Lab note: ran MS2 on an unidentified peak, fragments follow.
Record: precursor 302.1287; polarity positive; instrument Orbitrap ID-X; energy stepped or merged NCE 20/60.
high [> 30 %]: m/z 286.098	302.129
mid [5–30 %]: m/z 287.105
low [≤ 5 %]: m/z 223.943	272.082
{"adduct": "[M+H]+", "formula": "C19H15N3O", "groups": "lactam, aniline nitrogen, benzene ring", "smiles": "CN1C2=C3N=c4ccccc4=C3CCN2C(=O)c2ccccc21", "name": "Dehydroevodiamine", "main_family": "Rutaceae"}
